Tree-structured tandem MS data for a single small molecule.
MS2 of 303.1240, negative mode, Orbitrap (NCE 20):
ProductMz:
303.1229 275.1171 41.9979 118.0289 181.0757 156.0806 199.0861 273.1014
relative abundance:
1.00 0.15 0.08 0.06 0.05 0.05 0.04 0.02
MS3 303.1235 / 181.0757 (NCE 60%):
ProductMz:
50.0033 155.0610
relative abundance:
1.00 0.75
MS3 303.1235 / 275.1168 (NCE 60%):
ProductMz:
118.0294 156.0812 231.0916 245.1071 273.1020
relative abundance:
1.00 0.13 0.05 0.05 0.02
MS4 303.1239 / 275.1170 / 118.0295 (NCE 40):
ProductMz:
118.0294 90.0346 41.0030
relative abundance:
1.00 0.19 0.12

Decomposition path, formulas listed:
C18H15N4O-, minus C6H6N2O gives C12H9N2-
C18H15N4O-, minus N2 gives C18H15N2O-
1. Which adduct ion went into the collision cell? [M-H]-
2. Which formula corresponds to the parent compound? C18H16N4O
3. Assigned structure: Cc1ccc2nc(C)c(C(=O)NN=Cc3cccnc3)cc2c1
